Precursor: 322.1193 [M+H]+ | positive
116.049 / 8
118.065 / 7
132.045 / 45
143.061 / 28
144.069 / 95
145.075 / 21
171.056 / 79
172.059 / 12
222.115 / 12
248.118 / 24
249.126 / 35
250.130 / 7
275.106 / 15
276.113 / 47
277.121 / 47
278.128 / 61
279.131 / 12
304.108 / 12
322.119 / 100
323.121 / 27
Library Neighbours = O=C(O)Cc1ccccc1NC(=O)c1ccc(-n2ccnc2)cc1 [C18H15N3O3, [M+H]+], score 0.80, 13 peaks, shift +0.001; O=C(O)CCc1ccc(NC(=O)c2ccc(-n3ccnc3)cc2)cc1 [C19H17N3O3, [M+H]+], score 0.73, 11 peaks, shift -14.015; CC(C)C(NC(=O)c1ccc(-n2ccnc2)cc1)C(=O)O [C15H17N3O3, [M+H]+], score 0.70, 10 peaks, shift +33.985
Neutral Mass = 321.1113
Candidate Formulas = C18H15N3O3 (+2.1 ppm), C8H22ClFN5O3P (-3.9 ppm), C9H22Cl2FN5O2 (-4.5 ppm); 52 CHNOPSFCl formulas within 10 ppm
Formula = C18H15N3O3
Fragments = 278.128 C17H16N3O+; 277.121 C17H15N3O+; 276.113 C17H14N3O+; 171.056 C10H7N2O+; 144.069 C9H8N2+
Smiles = O=C(O)Cc1cccc(NC(=O)c2ccc(-n3ccnc3)cc2)c1
Name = 2-{3-[4-(1H-imidazol-1-yl)benzamido]phenyl}acetic acid
Instrument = Bruker timsTOF Pro 2
Collision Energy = 40 eV
Ccs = 174.6
